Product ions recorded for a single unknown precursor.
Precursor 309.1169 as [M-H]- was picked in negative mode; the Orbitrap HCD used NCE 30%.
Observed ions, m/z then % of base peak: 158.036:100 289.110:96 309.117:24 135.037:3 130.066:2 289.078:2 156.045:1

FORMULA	C17H15FN4O
GROUPS	aniline nitrogen, benzene ring, aryl fluoride
SMILES	Cc1ccc(Cc2n[nH]c(Nc3ccccc3F)nc2=O)cc1
